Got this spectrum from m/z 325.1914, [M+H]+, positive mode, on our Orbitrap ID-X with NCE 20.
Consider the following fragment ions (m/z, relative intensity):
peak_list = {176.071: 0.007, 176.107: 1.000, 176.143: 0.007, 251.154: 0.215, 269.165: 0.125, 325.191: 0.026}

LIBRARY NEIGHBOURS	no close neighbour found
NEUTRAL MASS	324.1838
CANDIDATE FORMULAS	C12H26ClFN6O (+0.2 ppm), C11H26FN6O2P (+0.7 ppm), C20H24N2O2 (+1.1 ppm), C10H22F2N8O2 (+2.3 ppm); 14 CHNOPSFCl formulas within 5 ppm
FORMULA	C20H24N2O2
PRECURSOR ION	C20H25N2O2+
SMILES	C(CN(C(=O)CC)c1ccccc1)N(C(=O)CC)c1ccccc1
